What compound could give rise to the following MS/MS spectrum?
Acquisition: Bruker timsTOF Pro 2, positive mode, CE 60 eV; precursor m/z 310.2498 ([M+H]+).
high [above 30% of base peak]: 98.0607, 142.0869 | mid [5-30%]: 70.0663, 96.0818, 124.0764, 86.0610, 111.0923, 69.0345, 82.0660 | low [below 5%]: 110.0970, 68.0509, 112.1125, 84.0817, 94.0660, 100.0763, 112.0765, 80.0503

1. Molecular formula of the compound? C17H31N3O2
2. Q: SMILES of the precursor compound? C1CCCC1N1CCCN(CC(O)CN2CCCC2=O)CC1
